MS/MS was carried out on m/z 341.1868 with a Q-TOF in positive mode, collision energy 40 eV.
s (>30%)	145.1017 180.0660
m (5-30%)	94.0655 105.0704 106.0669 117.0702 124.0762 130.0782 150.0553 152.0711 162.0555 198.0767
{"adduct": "[M+H]+", "candidate_formulas": "C15H27F3N2OS (-0.3 ppm), C20H24N2O3 (+2.4 ppm), C15H30F2N2S2 (-6.8 ppm), C13H21FN8O2 (+7.0 ppm), C13H29N2O6P (+9.4 ppm); 41 CHNOPSFCl formulas within 10 ppm", "formula": "C20H24N2O3", "precursor_ion": "C20H25N2O3+", "fragments": "180.0660 C9H10NO3+, 152.0711 C8H10NO2+, 150.0553 C8H8NO2+, 145.1017 C11H13+, 105.0704 C8H9+", "smiles": "Cc1ccccc1C1CCN(C(=O)c2coc(C3CCOCC3)n2)C1"}
